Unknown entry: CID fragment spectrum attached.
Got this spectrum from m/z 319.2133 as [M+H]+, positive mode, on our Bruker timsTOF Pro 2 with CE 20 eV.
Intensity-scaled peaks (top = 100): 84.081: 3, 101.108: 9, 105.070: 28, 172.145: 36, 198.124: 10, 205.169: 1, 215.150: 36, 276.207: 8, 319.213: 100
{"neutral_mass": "318.2056", "precursor_ion": "C17H27N4O2+", "fragments": "215.150 C9H19N4O2+; 172.145 C8H18N3O+; 105.070 C8H9+", "diagnostic_ions": "84.081 = tetrahydropyridinium (piperidine type)", "formula": "C17H26N4O2", "rdbe": "7", "groups": "amide; tertiary amine; urea; benzene ring; piperidine", "smiles": "CC(NC(N)=O)C(=O)NC1CCN(C(C)c2ccccc2)CC1"}
